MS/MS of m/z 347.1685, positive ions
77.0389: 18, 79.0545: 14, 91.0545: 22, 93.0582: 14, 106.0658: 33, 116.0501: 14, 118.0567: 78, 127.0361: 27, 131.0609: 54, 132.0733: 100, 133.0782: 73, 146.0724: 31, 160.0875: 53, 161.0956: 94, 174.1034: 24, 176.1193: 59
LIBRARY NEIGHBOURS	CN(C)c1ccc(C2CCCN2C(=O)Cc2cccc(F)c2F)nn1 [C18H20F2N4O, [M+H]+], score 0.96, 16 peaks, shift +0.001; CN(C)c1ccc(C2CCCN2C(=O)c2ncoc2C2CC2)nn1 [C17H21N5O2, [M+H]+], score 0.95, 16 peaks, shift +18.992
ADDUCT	[M+H]+
FORMULA	C18H20F2N4O
SMILES	Fc1ccc(F)cc1CC(=O)N1CCCC1c1ccc(N(C)C)nn1
NAME	2-(2,5-difluorophenyl)-1-{2-[6-(dimethylamino)pyridazin-3-yl]pyrrolidin-1-yl}ethan-1-one
INSTRUMENT	Bruker timsTOF Pro 2
COLLISION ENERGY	60 eV
CCS	179.1
